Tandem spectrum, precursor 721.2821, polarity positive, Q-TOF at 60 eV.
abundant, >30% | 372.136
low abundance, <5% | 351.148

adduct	[2M+Na]+
formula	C17H23N3O3S
